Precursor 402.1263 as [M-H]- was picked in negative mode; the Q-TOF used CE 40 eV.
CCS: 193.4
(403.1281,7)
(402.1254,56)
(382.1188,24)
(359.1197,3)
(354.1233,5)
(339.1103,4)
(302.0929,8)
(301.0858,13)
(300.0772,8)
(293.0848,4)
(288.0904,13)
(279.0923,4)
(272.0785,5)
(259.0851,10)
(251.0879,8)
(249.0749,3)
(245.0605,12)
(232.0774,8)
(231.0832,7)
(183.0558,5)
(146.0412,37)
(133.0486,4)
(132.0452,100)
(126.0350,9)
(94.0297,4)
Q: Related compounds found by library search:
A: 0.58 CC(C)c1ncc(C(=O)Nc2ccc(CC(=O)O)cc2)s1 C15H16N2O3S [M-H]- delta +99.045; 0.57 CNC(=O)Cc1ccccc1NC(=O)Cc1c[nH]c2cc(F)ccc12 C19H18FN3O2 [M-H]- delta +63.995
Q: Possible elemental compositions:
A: C23H18FN3O3 (+0.9 ppm), C19H22F4NO2P (+2.8 ppm), C9H20F6N7O2P (+3.8 ppm), C19H27Cl2NO4 (+4.6 ppm), C17H27Cl2N5S (-7.1 ppm); 150 CHNOPSFCl formulas within 10 ppm
Q: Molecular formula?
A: C23H18FN3O3
Q: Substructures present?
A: lactam; phenol; benzene ring; furan; pyrazole; aryl fluoride
Q: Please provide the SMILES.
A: Cc1ccc(O)c(-c2n[nH]c3c2C(c2ccccc2F)N(Cc2ccco2)C3=O)c1
Q: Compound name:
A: 4-(2-fluorophenyl)-5-[(furan-2-yl)methyl]-3-(2-hydroxy-5-methylphenyl)-1H,4H,5H,6H-pyrrolo[3,4-c]pyrazol-6-one
